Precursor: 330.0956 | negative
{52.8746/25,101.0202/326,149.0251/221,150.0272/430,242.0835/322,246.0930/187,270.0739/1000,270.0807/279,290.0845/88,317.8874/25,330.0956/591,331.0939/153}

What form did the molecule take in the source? [M-H]-
Best-fit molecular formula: C15H16F3NO4
Annotate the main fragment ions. 290.0845 C15H13FNO4-, 270.0807 C15H12NO4-, 270.0739 C13H11F3NO2-, 246.0930 C14H13FNO2-, 101.0202 C5H3F2-
m/z 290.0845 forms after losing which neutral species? F2H2
Candidate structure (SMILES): Cc1occ(C(F)(F)F)c1C(=O)NC1CC2CC(C(=O)O)CC21
Which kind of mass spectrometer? Bruker timsTOF Pro 2
Energy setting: 20 eV
CCS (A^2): 176.7
